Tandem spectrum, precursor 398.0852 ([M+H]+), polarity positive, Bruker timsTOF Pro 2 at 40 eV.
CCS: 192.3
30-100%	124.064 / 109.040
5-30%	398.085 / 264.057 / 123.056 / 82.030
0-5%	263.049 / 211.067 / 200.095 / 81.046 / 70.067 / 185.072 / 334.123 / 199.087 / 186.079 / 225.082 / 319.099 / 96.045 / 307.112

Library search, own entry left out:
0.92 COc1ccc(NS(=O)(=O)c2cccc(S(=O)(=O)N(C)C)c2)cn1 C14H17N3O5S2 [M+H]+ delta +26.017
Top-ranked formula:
C16H19N3O5S2
Q: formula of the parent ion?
C16H20N3O5S2+
MS2 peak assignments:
263.049 C12H11N2O3S+; 211.067 C10H13NO2S+; 124.064 C6H8N2O+; 123.056 C6H7N2O+; 109.040 C5H5N2O+; 81.046 C4H5N2+
Rings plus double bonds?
9
Please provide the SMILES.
COc1ccc(NS(=O)(=O)c2ccc(S(=O)(=O)N3CCCC3)cc2)cn1
